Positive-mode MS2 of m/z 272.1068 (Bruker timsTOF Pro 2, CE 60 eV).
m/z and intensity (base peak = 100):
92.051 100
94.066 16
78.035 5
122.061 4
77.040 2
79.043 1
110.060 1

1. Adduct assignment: [M+H]+
2. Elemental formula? C11H17N3O3S
3. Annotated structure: COc1ncccc1CN1CCC(S(N)(=O)=O)C1
